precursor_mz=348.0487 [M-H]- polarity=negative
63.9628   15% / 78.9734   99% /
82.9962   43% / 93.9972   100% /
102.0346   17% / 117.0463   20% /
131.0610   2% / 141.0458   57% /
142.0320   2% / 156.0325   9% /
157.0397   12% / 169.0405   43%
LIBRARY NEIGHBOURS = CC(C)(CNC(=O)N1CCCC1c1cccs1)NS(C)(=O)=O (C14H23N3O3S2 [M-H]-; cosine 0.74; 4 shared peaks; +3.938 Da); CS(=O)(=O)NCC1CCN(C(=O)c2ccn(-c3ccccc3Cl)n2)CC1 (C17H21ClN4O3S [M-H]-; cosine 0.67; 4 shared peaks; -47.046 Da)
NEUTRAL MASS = 349.0555
FORMULA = C15H15N3O3S2
SMILES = CS(=O)(=O)N(CC(=O)NCc1cccs1)c1cccc(C#N)c1
INSTRUMENT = Bruker timsTOF Pro 2
COLLISION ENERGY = 60 eV
CCS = 180.8
